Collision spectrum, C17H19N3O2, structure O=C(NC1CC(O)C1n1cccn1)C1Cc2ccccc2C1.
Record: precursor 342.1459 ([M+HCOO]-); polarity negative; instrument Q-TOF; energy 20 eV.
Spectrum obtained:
moz <- c(135.056, 160.076, 296.140, 278.129)
relInt <- c(1.00, 0.37, 0.19, 0.11)
annotation <- c("C7H7N2O-", "C10H10NO-", "C17H18N3O2-", "C17H16N3O-")
